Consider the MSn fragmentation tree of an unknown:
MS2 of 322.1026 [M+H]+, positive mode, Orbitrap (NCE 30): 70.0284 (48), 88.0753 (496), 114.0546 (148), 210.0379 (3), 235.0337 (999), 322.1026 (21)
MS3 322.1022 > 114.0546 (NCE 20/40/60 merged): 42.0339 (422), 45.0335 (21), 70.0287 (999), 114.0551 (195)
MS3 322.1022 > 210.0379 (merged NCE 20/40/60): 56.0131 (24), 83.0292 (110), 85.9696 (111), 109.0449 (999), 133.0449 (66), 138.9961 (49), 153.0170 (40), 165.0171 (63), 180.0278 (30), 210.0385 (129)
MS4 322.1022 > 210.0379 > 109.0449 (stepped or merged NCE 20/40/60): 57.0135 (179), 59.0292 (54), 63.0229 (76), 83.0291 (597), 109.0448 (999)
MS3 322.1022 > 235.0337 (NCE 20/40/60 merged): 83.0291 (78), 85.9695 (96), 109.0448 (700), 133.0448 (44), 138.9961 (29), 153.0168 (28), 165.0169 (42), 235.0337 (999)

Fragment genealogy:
C15H17FN3O2S+ -(C10H9FN2S)-> C5H8NO2+
C15H17FN3O2S+ -(C4H9NO)-> C11H8FN2OS+
Formula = C15H16FN3O2S
Smiles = O=C(Nc1ncc(Cc2cccc(F)c2)s1)N1CCOCC1
